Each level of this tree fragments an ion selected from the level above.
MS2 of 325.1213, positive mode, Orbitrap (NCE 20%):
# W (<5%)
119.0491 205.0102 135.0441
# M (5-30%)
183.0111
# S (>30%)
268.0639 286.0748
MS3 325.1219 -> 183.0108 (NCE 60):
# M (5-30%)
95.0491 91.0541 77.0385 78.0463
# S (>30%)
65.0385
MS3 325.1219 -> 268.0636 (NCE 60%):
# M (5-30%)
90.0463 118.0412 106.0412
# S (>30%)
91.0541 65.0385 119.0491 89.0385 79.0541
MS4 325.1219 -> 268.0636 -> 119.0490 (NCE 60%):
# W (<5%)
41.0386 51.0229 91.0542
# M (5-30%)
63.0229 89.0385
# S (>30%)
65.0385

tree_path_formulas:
C15H21N2O4S+ -(C7H14N2O)-> C8H7O3S+
C15H21N2O4S+ -(C3H7N)-> C12H14NO4S+ -(C4H7NO3S)-> C8H7O+
ADDUCT	[M+H]+
FORMULA	C15H20N2O4S
SMILES	Cc1ccc(S(=O)(=O)N2CCOCC2)cc1C(=O)NC1CC1
